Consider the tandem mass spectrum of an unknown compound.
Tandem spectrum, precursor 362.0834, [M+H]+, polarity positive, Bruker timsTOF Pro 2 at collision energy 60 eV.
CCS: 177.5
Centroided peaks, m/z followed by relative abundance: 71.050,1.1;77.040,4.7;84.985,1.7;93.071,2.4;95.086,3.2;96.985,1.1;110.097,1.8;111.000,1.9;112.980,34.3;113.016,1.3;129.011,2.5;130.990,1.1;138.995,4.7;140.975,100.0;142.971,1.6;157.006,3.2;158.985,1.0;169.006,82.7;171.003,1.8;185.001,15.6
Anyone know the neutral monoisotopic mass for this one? 361.0751
Give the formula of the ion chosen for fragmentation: C15H21ClNO5S+
Can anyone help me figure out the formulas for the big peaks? 169.006 C8H6ClO2+; 140.975 C6H2ClO2+; 138.995 C7H4ClO+; 112.980 C5H2ClO+; 77.040 C6H5+
Looking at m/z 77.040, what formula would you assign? C6H5+
Which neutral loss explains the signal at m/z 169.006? C7H15NO3S
Best-fit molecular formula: C15H20ClNO5S
Structure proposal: O=S(=O)(NCCC1CCCCO1)c1cc2c(cc1Cl)OCCO2
What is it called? 7-chloro-N-[2-(oxan-2-yl)ethyl]-2,3-dihydro-1,4-benzodioxine-6-sulfonamide
